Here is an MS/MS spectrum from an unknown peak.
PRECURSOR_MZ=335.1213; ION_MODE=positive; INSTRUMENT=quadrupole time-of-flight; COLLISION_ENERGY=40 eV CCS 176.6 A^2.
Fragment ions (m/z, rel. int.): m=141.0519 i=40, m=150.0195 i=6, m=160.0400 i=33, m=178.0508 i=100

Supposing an [M+H]+ ion, M works out to 335.1213 - 1.0073 = 334.1140 Da.
Mass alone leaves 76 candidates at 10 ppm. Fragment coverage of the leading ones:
C14H17F3N2O4 -0.1 ppm, 100%
C12H14N8O4 +0.7 ppm, 100%
C17H16F2N2O3 +3.4 ppm, 100%
Fragment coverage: C17H16F2N2O3 equals C12H14N8O4. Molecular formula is C17H16F2N2O3 (+3.4 ppm, RDBE 10).
Diagnostic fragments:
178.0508 C9H8NO3+, loss of C8H9F2N
150.0195 C7H4NO3+, loss of C10H13F2N
141.0519 C8H7F2+, loss of C9H10N2O3
Matched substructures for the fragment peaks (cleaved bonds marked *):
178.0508 *C(=O)c1coc2c1C(=O)NCCC2
141.0519 *Cc1c(F)cc(C)cc1F
Record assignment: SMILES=Cc1cc(F)c(CNC(=O)c2coc3c2C(=O)NCCC3)c(F)c1; formula=C17H16F2N2O3
